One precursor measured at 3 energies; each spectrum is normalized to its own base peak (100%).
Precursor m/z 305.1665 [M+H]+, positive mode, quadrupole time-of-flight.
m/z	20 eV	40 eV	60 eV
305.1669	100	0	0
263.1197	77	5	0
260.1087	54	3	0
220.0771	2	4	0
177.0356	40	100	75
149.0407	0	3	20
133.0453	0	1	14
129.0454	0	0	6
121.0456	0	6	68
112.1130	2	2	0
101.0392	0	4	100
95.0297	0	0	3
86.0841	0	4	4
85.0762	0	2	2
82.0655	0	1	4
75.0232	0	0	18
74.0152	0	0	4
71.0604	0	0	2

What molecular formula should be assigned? C17H21FN2O2. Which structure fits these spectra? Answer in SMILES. c1(C)c(C(=O)N2CC(C)C(N(C)C)C2)oc2c(F)cccc12.
